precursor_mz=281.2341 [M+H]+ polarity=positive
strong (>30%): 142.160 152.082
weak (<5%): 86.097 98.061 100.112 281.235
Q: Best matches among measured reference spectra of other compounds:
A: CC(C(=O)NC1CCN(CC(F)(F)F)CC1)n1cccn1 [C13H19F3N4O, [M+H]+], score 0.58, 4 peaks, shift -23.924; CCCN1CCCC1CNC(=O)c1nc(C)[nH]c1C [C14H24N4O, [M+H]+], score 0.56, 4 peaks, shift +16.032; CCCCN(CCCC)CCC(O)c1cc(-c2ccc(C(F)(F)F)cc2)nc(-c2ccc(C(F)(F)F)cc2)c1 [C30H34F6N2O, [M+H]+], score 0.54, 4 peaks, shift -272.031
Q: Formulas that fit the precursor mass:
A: C15H28N4O (+1.8 ppm), C12H29FN4O2 (-2.3 ppm), C8H25FN10 (+7.3 ppm)
Q: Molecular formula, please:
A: C15H28N4O
Q: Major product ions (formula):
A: 152.082 C7H10N3O+; 142.160 C9H20N+
Q: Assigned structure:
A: CC(C)CN(Cc1nnc(N2CCCC2)o1)CC(C)C
Q: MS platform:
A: Bruker timsTOF Pro 2
Q: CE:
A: 20 eV
Q: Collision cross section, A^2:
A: 174.0
